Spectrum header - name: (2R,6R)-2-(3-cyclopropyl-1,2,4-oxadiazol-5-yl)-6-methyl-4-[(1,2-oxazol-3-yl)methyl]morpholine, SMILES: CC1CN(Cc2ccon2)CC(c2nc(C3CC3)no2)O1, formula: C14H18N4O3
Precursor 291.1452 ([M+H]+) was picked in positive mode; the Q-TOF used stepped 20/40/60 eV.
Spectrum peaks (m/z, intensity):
> 30 %: 112.0761 [C6H10NO+] / 181.0975 [C9H13N2O2+] / 222.1241 [C11H16N3O2+] / 291.1456 [C14H19N4O3+]
5–30 %: 95.0609 [C5H7N2+] / 99.0681 / 151.0870 [C8H11N2O+] / 153.1024 [C8H13N2O+]
